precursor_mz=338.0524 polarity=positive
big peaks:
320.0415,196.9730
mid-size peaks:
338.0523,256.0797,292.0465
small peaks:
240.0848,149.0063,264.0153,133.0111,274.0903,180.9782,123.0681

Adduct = [M+H]+
Neutral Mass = 337.0442
Formula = C15H15NO4S2
Precursor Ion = C15H16NO4S2+
Smiles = O=C(O)C1CC2CCC1N2S(=O)(=O)c1csc2ccccc12
Instrument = Bruker timsTOF Pro 2
Collision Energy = 20 eV
Ccs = 166.3
